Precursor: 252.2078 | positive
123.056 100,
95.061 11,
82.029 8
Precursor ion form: [M+H]+. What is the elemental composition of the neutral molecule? C14H25N3O. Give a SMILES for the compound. CCC(CC)CN(CC)C(=O)c1nc(C)[nH]c1C. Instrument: Bruker timsTOF Pro 2. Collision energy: 40 eV. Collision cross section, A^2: 164.2.
